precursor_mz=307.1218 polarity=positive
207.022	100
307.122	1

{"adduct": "[M+H]+", "neutral_mass": "306.1150", "candidate_formulas": "C12H20FN2O4P (+0.2 ppm), C14H18N4O2S (-1.7 ppm), C8H17F3N4O5 (-1.9 ppm); 21 CHNOPSFCl formulas within 5 ppm", "formula": "C14H18N4O2S", "fragments": "207.022 C9H7N2O2S+", "smiles": "Cc1c(C(=O)N2CCN(C)CC2)sc2ncn(C)c(=O)c12", "instrument": "Orbitrap ID-X", "collision_energy": "NCE 30%"}
